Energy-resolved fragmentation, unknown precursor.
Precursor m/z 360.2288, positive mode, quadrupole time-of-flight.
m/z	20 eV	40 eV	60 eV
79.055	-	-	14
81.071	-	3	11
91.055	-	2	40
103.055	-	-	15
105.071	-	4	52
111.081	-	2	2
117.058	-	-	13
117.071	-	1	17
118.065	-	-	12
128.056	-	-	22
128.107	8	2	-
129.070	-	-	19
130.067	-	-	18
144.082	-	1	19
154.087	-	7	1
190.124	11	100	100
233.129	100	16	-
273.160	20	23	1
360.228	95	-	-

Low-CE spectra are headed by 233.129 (C13H17N2O2+); high-CE spectra are headed by 190.124 (C12H16NO+).
What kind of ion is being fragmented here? [M+H]+
Write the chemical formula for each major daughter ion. 273.160 C16H21N2O2+; 233.129 C13H17N2O2+; 190.124 C12H16NO+; 144.082 C10H10N+; 130.067 C9H8N+; 129.070 C10H9+; 118.065 C8H8N+; 117.071 C9H9+
Composition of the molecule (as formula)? C20H29N3O3
Output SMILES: O=C(NC(CN1CCOCC1)c1ccccc1)N1CC2(CCOCC2)C1
